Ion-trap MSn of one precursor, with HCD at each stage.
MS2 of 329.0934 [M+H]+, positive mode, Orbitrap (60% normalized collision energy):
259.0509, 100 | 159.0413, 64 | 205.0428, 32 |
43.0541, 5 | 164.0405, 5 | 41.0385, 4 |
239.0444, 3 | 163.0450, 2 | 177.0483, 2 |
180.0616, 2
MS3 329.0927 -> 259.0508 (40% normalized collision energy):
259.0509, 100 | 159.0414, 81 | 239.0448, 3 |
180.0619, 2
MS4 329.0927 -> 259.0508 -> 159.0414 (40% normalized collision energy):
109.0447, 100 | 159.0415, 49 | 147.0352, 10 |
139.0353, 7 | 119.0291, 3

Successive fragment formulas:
C15H16F3N2OS+ -(C4H6O)-> C11H10F3N2S+ -(C3H4N2S)-> C8H6F3+
1. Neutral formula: C15H15F3N2OS
2. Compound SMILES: CC(C)C(=O)Nc1ncc(Cc2cccc(C(F)(F)F)c2)s1
